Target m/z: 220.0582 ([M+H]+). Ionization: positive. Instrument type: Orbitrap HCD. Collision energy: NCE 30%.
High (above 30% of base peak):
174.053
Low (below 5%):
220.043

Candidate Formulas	C9H8F3NO2 (+1.0 ppm), C7H5N7O2 (+2.1 ppm), C12H10FNS (-4.0 ppm), C7H13N3OS2 (+4.2 ppm); 5 CHNOPSFCl formulas within 5 ppm
Formula	C9H8F3NO2
Groups	carboxylic acid; aniline nitrogen; benzene ring; trifluoromethyl
Smiles	O=C(O)CNc1cccc(C(F)(F)F)c1
